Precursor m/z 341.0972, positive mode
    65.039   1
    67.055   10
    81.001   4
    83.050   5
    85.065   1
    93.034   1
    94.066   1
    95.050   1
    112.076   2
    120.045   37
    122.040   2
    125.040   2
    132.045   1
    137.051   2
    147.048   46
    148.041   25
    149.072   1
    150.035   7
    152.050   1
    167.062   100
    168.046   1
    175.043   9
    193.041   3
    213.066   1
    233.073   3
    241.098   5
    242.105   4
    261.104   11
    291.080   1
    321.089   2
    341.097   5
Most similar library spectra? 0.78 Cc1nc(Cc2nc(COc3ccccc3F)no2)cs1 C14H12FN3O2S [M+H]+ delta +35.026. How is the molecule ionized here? [M+H]+. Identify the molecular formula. C15H17FN2O4S. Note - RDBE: 8. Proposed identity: 3-[(2-fluorophenoxy)methyl]-5-{[1-(methanesulfonylmethyl)cyclopropyl]methyl}-1,2,4-oxadiazole. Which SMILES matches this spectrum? CS(=O)(=O)CC1(Cc2nc(COc3ccccc3F)no2)CC1. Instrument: Bruker timsTOF Pro 2. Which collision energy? 20 eV. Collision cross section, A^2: 171.2.
